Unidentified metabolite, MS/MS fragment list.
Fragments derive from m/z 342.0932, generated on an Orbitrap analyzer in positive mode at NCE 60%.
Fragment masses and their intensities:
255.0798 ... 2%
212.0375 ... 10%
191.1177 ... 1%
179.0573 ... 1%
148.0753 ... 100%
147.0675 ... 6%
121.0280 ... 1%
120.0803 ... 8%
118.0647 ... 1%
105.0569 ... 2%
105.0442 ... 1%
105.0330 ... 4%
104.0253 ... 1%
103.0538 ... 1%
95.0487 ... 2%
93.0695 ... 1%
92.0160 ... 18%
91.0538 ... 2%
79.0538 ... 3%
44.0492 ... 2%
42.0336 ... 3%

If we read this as [M+H]+, the neutral should be 342.0932 - 1.0073 = 341.0859 Da.
Q: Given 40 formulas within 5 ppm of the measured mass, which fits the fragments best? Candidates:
C11H17F2N3O5S +0.7 ppm, 100%
C15H20NO4PS +2.5 ppm, 99%
C14H19N3O3S2 -2.5 ppm, 100%
C12H13F2N7OS -3.3 ppm, 100%
C14H16FN3O4S +4.0 ppm, 100%
Parsimony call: C14H19N3O3S2 (-2.5 ppm, RDBE 7) beats C11H17F2N3O5S, which covers the fragments equally but needs more heteroatom kinds.
Main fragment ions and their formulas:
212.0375 C9H10NO3S+, loss of C5H10N2S
148.0753 C9H10NO+, loss of C5H10N2O2S2
147.0675 C9H9NO+, loss of C5H11N2O2S2
120.0803 C8H10N+, loss of C6H10N2O3S2
92.0160 C2H6NOS+, loss of C12H14N2O2S
Matched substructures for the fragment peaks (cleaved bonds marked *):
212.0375 *C(=O)c1ccc(S(=O)(=O)N(C)C)cc1
Formula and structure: C14H19N3O3S2; CCSC1=NCCN1C(=O)c1ccc(S(=O)(=O)N(C)C)cc1
